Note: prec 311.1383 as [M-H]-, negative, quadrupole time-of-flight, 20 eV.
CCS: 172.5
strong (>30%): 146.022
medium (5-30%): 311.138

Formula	C16H19F3N2O
Precursor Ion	C16H18F3N2O-
Fragments	146.022 C6H3F3N-
Rdbe	7
Smiles	O=C(NCCC1CC2CCC1C2)c1cccnc1C(F)(F)F
